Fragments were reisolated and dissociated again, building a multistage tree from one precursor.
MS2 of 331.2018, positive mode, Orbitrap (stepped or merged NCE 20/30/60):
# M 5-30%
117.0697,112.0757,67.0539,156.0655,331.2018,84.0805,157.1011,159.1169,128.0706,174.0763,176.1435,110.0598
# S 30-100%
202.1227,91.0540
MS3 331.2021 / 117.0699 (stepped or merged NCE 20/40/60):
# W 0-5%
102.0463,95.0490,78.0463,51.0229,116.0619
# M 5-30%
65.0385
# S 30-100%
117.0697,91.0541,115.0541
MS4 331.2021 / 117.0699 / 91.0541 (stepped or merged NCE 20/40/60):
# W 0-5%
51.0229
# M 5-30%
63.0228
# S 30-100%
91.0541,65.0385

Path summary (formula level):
C19H27N2O3+, minus C10H18N2O3 gives C9H9+, minus C2H2 gives C7H7+
Which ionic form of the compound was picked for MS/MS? [M+H]+
Predicted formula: C19H26N2O3
SMILES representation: O=C(O)C1CCN(C(=O)N2CCC(Cc3ccccc3)CC2)CC1
